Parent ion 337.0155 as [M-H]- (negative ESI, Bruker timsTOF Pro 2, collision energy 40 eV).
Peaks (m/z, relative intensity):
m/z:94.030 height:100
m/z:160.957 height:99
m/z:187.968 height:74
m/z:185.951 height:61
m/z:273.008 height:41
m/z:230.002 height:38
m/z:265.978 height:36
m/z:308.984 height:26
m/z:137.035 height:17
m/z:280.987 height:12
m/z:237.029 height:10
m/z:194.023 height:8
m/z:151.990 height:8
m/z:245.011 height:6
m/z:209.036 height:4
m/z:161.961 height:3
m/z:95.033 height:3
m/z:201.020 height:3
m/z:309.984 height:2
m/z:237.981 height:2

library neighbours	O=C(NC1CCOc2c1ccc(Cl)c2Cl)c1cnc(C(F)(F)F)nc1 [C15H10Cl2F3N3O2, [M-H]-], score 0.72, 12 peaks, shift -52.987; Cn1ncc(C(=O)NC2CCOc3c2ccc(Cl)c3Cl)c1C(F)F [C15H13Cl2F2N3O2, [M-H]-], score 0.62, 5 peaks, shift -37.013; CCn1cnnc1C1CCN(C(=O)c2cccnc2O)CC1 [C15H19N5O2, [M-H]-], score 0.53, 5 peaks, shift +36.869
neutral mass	338.0225
formula	C15H12Cl2N2O3
fragments	308.984 C13H7Cl2N2O3-, 280.987 C12H7Cl2N2O2-, 273.008 C13H6ClN2O3-, 187.968 C7H4Cl2NO-, 185.951 C7H2Cl2NO-, 160.957 C6H3Cl2O-, 137.035 C6H5N2O2-, 94.030 C5H4NO-
groups	amide; benzene ring; pyridine; aryl chloride
smiles	O=C(NC1CCOc2c1ccc(Cl)c2Cl)c1cccc(=O)[nH]1
name	N-(7,8-dichloro-3,4-dihydro-2H-1-benzopyran-4-yl)-6-oxo-1,6-dihydropyridine-2-carboxamide
